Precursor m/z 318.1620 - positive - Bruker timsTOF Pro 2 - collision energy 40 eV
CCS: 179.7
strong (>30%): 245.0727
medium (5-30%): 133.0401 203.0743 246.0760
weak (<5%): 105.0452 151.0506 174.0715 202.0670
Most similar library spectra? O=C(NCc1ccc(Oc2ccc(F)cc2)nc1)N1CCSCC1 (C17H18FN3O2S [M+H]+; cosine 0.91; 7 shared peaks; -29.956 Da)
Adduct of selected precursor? [M+H]+
Give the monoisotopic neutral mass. 317.1540
Formulas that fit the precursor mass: C11H26Cl2FN5 (-0.6 ppm), C17H20FN3O2 (+2.4 ppm), C15H25FNO3P (-2.8 ppm); 31 CHNOPSFCl formulas within 10 ppm
Which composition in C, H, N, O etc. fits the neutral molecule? C17H20FN3O2
Double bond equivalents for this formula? 9
Can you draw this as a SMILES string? CCN(CC)C(=O)NCc1ccc(Oc2ccc(F)cc2)nc1
